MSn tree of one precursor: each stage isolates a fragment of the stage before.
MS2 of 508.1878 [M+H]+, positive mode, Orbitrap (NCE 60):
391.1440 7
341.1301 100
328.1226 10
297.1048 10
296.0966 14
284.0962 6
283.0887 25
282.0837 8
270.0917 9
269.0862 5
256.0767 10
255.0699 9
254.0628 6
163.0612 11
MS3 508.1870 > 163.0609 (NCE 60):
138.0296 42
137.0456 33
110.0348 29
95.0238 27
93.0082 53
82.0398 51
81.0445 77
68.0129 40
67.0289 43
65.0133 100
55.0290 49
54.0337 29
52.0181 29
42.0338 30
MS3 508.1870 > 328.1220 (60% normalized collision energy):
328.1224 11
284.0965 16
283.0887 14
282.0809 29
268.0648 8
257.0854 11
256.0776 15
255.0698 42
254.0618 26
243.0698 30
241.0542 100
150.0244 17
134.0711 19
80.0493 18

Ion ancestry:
C23H26N9O3S+ -(C16H19N5O2S)-> C7H7N4O+
C23H26N9O3S+ -(C7H8N4O2)-> C16H18N5OS+
Give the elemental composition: C23H25N9O3S. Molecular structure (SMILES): CNc1ccc(-c2nc(N3CCOCC3)c3sc(CN(C)c4ncc(C(=O)NO)cn4)cc3n2)cn1.
